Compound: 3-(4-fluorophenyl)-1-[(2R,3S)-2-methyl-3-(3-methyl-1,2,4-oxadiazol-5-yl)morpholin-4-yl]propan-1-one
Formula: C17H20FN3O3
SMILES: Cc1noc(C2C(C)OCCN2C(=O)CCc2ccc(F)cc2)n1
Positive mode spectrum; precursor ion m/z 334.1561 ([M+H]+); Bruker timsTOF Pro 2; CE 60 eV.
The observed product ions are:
strong (>30%): 100.0765 103.0551 109.0457
medium (5-30%): 77.0396 82.0665 83.0302 123.0614
weak (<5%): 72.0821 80.0505
CCS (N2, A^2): 167.4
